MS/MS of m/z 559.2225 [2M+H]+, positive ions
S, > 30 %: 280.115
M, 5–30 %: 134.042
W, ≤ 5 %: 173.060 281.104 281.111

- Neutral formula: C15H15F2NO2
- Which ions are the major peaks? 280.115 C15H16F2NO2+; 134.042 C5H6F2NO+
- Structure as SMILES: CCc1ccc2occ(C(=O)N3CC(F)C(F)C3)c2c1
- Identify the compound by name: (3R,4S)-1-(5-ethyl-1-benzofuran-3-carbonyl)-3,4-difluoropyrrolidine
- Instrument: Bruker timsTOF Pro 2
- CE: 40 eV
- CCS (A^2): 223.4
